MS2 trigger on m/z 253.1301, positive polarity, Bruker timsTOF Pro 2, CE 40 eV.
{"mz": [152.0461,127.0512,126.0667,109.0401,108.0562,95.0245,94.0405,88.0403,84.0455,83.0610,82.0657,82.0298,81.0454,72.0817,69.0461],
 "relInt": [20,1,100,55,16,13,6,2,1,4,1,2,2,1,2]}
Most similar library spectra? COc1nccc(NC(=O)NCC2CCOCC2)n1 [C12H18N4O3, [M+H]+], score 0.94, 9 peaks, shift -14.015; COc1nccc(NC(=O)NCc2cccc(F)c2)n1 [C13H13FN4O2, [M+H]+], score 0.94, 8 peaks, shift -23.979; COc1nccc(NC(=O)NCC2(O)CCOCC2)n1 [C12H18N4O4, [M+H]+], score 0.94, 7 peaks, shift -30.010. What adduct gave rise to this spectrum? [M+H]+. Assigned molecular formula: C11H16N4O3. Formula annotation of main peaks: 152.0461 C6H6N3O2+, 126.0667 C5H8N3O+, 109.0401 C5H5N2O+, 108.0562 C5H6N3+, 95.0245 C4H3N2O+. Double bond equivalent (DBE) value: 6. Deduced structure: COc1nccc(NC(=O)N(CCO)C2CC2)n1.
